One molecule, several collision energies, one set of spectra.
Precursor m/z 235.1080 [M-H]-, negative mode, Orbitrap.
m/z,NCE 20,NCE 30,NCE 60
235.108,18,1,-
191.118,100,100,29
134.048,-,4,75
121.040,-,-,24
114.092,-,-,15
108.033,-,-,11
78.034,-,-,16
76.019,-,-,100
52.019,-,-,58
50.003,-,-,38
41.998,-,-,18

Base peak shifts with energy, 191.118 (C11H15N2O-) first, then 76.019 (C5H2N-) at the top of the ramp.
Product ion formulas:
191.118 C11H15N2O-, 134.048 C7H6N2O-, 121.040 C6H5N2O-, 114.092 C6H12NO-, 78.034 C5H4N-, 76.019 C5H2N-, 41.998 CNO-
Formula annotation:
C12H16N2O3
SMILES:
CC(C)(C)CNC(=O)c1ccc(C(=O)O)cn1
